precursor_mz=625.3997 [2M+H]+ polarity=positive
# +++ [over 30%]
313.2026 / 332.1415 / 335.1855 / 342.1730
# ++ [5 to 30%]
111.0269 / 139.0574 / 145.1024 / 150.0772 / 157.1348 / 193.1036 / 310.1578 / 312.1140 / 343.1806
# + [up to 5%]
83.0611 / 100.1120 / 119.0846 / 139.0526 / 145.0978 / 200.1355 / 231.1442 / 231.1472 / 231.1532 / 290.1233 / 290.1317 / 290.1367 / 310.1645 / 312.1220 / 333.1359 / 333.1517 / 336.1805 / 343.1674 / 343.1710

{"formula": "C18H24N4O", "fragments": "313.2026 C18H25N4O+, 157.1348 C8H17N2O+, 145.1024 C11H13+", "smiles": "CN(Cc1cnn(C)c1)C(=O)NC1CCCCc2ccccc21", "instrument": "Bruker timsTOF Pro 2", "collision_energy": "20/40/60 eV combined", "ccs": "250.2"}
